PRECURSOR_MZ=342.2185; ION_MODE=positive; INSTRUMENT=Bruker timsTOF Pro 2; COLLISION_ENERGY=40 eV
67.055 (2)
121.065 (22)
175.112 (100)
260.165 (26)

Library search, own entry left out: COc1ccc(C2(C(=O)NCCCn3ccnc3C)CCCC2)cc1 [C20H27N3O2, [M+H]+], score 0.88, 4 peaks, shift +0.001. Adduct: [M+H]+. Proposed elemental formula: C20H27N3O2. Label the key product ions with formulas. 260.165 C16H22NO2+, 175.112 C12H15O+, 121.065 C8H9O+. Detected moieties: amide, methoxy, benzene ring, imidazole. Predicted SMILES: COc1cccc(C2(C(=O)NCCCn3ccnc3C)CCCC2)c1.
